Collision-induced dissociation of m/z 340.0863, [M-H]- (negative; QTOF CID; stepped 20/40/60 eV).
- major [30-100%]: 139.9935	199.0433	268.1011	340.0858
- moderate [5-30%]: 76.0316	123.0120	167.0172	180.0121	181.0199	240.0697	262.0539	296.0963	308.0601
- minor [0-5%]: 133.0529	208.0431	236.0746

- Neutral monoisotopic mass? 341.0933
- Formula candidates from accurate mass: C11H16ClN9S (-0.6 ppm), C15H19NO6S (+0.8 ppm), C13H18F3NO4S (+8.0 ppm); 78 CHNOPSFCl formulas within 10 ppm
- Chemical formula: C15H19NO6S
- Label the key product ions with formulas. 268.1011 C13H18NO3S-, 240.0697 C11H14NO3S-, 199.0433 C9H11O3S-, 167.0172 C8H7O2S-, 139.9935 C6H4O2S-
- Please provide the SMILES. COCCS(=O)(=O)c1ccc(C(=O)N2CCCC2C(=O)O)cc1
